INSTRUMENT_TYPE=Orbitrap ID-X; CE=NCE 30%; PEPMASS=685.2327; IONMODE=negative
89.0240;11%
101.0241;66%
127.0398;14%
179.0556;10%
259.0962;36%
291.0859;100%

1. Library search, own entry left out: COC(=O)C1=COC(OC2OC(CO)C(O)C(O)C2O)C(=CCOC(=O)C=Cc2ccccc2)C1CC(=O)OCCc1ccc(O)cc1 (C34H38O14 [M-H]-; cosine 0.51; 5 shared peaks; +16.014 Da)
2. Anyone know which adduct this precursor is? [M-H]-
3. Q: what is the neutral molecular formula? C31H42O17
4. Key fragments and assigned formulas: 291.0859 C15H15O6-; 259.0962 C15H15O4-; 179.0556 C6H11O6-; 127.0398 C6H7O3-; 101.0241 C4H5O3-; 89.0240 C3H5O3-
5. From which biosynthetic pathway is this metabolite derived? Terpenoids; Monoterpenoids; Secoiridoid monoterpenoids
6. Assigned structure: CC=C1C(OC2OC(COC3OC(CO)C(O)C(O)C3O)C(O)C(O)C2O)OC=C(C(=O)OC)C1CC(=O)OCCc1ccc(O)cc1
7. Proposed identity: Excelside b
8. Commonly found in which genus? Fraxinus
